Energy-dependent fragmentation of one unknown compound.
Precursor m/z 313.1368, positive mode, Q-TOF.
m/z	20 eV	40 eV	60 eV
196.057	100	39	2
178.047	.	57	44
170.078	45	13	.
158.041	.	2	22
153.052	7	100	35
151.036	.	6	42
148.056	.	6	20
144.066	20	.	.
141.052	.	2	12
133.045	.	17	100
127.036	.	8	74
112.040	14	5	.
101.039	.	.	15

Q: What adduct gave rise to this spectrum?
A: [M+H]+
Q: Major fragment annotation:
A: 196.057 C10H8F2NO+, 178.047 C10H6F2N+, 170.078 C9H10F2N+, 153.052 C9H7F2+, 151.036 C9H5F2+, 144.066 C6H10NO3+, 141.052 C8H7F2+, 127.036 C7H5F2+
Q: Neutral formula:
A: C15H18F2N2O3
Q: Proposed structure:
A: COC(=O)CCCNC(=O)N1CCc2c(F)ccc(F)c2C1
